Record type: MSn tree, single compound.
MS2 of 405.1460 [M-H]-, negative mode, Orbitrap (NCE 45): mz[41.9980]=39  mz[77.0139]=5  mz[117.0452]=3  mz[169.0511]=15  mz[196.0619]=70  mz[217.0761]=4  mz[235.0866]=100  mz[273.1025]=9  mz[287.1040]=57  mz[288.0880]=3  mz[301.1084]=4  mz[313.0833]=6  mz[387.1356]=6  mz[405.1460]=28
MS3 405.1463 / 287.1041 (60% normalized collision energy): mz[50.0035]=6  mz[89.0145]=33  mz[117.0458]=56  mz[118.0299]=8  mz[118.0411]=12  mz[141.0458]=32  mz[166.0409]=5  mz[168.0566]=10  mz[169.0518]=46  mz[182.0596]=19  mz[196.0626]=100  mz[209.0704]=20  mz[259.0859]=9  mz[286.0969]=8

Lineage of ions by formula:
C24H17N6O-, minus C8H6O gives C16H11N6-
1. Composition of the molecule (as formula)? C24H18N6O
2. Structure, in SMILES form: Cc1ccccc1C(=O)Nc1ccc(-c2ccc3nnc(-c4ccccn4)n3n2)cc1
